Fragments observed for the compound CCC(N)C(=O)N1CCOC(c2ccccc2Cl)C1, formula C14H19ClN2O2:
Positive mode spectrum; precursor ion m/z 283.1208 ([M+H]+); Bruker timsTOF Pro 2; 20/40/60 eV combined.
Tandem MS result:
strong (>30%): 198.0686
medium (5-30%): 118.0662 130.0659 144.0816 154.0424 180.0581 283.1214
weak (<5%): 103.0550 119.0736 125.0163 153.0345 226.0636
